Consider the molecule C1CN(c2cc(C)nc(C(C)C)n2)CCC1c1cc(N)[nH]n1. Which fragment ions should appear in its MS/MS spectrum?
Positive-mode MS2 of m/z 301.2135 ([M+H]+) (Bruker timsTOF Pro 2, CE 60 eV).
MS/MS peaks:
77.039 190
80.050 221 C5H6N+
93.045 315 C5H5N2+
94.065 208
96.056 253 C4H6N3+
110.072 269 C5H8N3+
119.061 290 C7H7N2+
120.069 211 C7H8N2+
121.077 240 C7H9N2+
135.092 307 C8H11N2+
136.088 672 C7H10N3+
136.100 245 C8H12N2+
148.088 574 C8H10N3+
149.095 334 C8H11N3+
150.103 254 C8H12N3+
162.103 266 C9H12N3+
164.119 999 C9H14N3+
176.119 301 C10H14N3+
178.134 169 C10H16N3+
285.182 581 C15H21N6+
Ion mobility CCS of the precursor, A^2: 179.5
